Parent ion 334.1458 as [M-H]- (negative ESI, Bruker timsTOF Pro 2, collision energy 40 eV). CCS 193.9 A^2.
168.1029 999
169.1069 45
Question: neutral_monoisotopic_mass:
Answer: 335.1533
Question: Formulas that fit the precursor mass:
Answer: C18H22FNO4 (-0.6 ppm), C13H26ClN5OS (-4.7 ppm), C8H23F2N7O3S (-6.1 ppm), C10H21N7O6 (-6.7 ppm); 42 CHNOPSFCl formulas within 10 ppm
Question: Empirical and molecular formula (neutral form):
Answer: C18H22FNO4
Question: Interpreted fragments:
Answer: 168.1029 C9H14NO2-
Question: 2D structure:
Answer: O=C(O)C(CNC(=O)C1CC1C1CCOCC1)c1ccc(F)cc1
